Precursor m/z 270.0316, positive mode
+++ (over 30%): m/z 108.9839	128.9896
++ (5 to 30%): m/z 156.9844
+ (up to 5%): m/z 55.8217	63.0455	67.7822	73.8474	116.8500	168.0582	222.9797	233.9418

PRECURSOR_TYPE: [M+H-CH3OH]+
Neutral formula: C13H13ClFNO4
What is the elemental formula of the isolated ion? C12H10ClFNO3+
What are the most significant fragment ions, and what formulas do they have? 128.9896 C6H3ClF+; 108.9839 C6H2Cl+
Assigned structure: COC(=O)C1(NC(=O)c2cccc(Cl)c2F)CC(O)C1
Instrument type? Bruker timsTOF Pro 2
CE: 60 eV
